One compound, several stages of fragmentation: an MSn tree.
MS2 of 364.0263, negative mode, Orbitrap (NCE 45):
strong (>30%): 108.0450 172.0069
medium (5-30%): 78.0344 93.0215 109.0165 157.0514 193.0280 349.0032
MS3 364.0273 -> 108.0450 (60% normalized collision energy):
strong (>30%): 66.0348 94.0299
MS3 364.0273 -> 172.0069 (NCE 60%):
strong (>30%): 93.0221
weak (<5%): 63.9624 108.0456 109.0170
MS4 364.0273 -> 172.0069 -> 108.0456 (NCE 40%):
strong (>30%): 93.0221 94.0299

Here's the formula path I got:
C14H11ClN5O3S- -(C8H5ClN4O2S)-> C6H6NO-
Question: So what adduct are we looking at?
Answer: [M-H]-
Question: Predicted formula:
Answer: C14H12ClN5O3S
Question: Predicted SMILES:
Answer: COc1cncc(S(=O)(=O)Nc2ccn(-c3ncccc3Cl)n2)c1
